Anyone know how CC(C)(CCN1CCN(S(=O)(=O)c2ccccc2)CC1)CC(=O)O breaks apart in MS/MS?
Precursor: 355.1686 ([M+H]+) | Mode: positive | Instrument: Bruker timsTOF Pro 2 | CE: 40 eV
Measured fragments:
Strong, over 30%: [99.092 [C5H11N2+]; 129.092 [C7H13O2+]; 172.134 [C9H18NO2+]; 227.086 [C10H15N2O2S+]; 293.132 [C15H21N2O2S+]]
Medium, 5 to 30%: [83.086 [C6H11+]; 87.081 [C5H11O+]; 111.081 [C7H11O+]]
Ion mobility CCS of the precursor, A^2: 182.6
